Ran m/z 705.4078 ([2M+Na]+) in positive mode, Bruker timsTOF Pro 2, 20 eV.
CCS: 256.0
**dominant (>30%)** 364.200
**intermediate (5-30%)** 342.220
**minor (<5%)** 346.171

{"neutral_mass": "341.2103", "formula": "C20H27N3O2"}
